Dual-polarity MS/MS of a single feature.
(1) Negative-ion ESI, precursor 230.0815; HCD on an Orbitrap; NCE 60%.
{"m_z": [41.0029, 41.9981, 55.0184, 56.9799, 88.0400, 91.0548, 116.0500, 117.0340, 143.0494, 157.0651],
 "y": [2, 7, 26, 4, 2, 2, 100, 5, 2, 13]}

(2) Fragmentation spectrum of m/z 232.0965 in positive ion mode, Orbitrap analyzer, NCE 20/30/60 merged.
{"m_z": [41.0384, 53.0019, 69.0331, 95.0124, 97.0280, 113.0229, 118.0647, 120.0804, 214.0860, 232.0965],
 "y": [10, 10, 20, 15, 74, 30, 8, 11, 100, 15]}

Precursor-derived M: 231.0888 from 230.0815 as [M-H]-; 231.0892 from 232.0965 as [M+H]+.
1. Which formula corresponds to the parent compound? C13H13NO3
2. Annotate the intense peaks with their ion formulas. from the [M+H]+ precursor, 214.0860 C13H12NO2+; 113.0229 C5H5O3+; 97.0280 C5H5O2+; 95.0124 C5H3O2+; 69.0331 C4H5O+
3. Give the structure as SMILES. O=C(O)C1(C(=O)N2Cc3ccccc3C2)CC1
